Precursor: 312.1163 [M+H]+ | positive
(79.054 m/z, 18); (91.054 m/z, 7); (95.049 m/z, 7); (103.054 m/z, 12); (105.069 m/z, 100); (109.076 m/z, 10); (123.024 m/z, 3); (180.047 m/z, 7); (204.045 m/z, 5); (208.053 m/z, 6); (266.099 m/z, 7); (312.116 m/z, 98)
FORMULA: C17H17N3OS
DIAGNOSTIC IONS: 91.054 = benzyl/tropylium
SMILES: O=c1c2c3c(sc2nnn1CCc1ccccc1)CCCC3
NAME: 3-(2-phenylethyl)-5,6,7,8-tetrahydro[1]benzothieno[2,3-d][1,2,3]triazin-4(3H)-one
INSTRUMENT: Orbitrap ID-X
COLLISION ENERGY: merged NCE 20/30/60
